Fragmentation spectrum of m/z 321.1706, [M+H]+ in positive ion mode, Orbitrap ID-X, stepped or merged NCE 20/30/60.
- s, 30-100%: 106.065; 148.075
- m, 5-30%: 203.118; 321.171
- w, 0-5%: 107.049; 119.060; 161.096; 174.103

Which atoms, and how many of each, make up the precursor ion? C19H21N4O+. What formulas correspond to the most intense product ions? 203.118 C12H15N2O+, 174.103 C10H12N3+, 148.075 C9H10NO+, 106.065 C7H8N+. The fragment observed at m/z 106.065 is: C7H8N+. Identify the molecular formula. C19H20N4O. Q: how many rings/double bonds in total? 12. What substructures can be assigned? amide, tertiary amine, benzene ring, imidazole. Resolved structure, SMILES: N1(Cc2ccc(NC(C)=O)cc2)CC(n2cnc3ccccc32)C1.
